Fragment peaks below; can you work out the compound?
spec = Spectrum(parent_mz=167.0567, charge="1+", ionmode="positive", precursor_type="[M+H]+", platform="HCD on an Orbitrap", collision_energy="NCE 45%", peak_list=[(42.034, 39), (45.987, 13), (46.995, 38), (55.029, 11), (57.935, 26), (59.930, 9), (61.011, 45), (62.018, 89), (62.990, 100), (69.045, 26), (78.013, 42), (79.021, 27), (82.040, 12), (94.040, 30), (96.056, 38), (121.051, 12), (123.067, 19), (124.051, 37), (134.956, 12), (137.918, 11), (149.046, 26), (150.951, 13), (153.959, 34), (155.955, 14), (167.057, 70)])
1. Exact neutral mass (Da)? 166.0491
2. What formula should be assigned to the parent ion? C6H7N4O2+
3. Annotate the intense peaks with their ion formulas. 149.046 C6H5N4O+; 123.067 C5H7N4+; 121.051 C5H5N4+
4. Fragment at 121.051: C5H5N4+
5. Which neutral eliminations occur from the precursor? H2O (water) to 149.046
6. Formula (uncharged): C6H6N4O2
7. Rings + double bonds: 6
8. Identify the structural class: Purines and purine derivatives
9. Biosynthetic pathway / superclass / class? Alkaloids / Pseudoalkaloids
10. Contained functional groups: imidazole; pyrimidine
11. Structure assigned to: 3-Methylxanthine
12. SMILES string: Cn1c(=O)[nH]c(=O)c2[nH]cnc21
13. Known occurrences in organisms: Symplegma rubra
